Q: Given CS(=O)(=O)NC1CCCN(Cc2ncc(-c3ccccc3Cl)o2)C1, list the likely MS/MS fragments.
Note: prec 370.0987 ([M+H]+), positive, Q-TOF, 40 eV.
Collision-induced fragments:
- major (>30%): 191.0853,137.0156
- moderate (5-30%): 192.0215 [C10H7ClNO+],111.0922 [C6H11N2+],84.0814 [C5H10N+]
- minor (<5%): 180.0214 [C9H7ClNO+],148.0435 [C5H10NO2S+],113.1079 [C6H13N2+],96.0813 [C6H10N+]
